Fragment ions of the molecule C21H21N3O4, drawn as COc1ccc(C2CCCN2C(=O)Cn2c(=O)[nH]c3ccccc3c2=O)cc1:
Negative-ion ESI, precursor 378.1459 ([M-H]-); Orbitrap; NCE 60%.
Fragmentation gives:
HIGH (above 30% of base peak): 157.0410 | MID (5-30%): 161.0360, 174.0438 | LOW (below 5%): 41.9984, 160.0772, 206.0338
